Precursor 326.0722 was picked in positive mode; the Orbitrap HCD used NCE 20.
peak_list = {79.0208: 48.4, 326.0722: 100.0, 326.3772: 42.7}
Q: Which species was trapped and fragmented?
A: [M+Na]+
Q: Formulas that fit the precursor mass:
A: C12H12F3N3O3 (-0.3 ppm), C14H16ClF2NO2 (-2.6 ppm), C15H14FN3OS (-3.9 ppm), C7H16ClF2N7S (-4.8 ppm); 26 CHNOPSFCl formulas within 5 ppm
Q: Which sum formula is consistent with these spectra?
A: C12H12F3N3O3
Q: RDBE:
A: 7
